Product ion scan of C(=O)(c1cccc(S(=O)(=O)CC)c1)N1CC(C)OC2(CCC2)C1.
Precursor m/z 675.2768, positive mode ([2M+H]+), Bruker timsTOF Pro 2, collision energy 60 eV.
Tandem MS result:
|Peak m/z|Int.|
|:---|:---|
|338.1423|57.0|
|320.1315|11.4|
|255.0692|13.0|
|254.0838|9.5|
|197.0273|100.0|
|124.1127|32.3|
